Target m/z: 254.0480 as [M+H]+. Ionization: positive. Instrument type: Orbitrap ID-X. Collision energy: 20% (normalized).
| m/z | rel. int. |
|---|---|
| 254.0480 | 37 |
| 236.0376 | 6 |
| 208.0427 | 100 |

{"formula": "C11H11NO4S", "precursor_ion": "C11H12NO4S+", "smiles": "c1cc2c(=O)n(CC(C)(O)C(=O)O)ccc2s1"}
